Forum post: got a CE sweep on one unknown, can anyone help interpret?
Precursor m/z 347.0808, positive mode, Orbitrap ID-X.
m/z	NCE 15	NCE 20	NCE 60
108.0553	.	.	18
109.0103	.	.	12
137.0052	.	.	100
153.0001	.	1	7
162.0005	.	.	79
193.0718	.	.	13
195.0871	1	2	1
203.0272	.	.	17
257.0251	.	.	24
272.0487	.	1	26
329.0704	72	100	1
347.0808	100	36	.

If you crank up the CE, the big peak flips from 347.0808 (C15H15N4O4S+) to 137.0052 (C7H5OS+).
1. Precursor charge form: [M+H]+
2. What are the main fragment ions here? 329.0704 C15H13N4O3S+, 272.0487 C13H10N3O2S+, 193.0718 C8H9N4O2+, 137.0052 C7H5OS+, 109.0103 C6H5S+
3. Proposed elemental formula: C15H14N4O4S
4. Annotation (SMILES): n1c(Sc2ccccc2C(=O)O)n(C)c2c1c(=O)n(C)c(=O)n2C
